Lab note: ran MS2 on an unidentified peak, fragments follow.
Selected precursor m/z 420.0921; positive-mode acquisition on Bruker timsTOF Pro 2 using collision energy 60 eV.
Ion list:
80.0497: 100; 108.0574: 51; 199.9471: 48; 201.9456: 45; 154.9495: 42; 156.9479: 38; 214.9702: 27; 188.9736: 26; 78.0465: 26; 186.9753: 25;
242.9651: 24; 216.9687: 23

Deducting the [M+H]+ adduct from the precursor gives 420.0921 - 1.0073 = 419.0848 Da.
Allowing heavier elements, C19H22BrN3O3 fits at +0.9 ppm (RDBE 10).
So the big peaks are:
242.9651 C9H8BrO3+, loss of C10H15N3
214.9702 C8H8BrO2+, loss of C11H15N3O
186.9753 C7H8BrO+, loss of C12H15N3O2
154.9495 C6H4Br+, loss of C13H19N3O3
80.0497 C5H6N+, loss of C14H17BrN2O3
Assign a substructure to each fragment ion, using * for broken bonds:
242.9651 *C(=O)c1cc(OC)c(Br)c(OC)c1
214.9702 *c1cc(OC)c(Br)c(OC)c1
80.0497 *c1ccncc1
Match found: C19H22BrN3O3 / c1(Br)c(OC)cc(C(=O)N2CCN(Cc3ccncc3)CC2)cc1OC
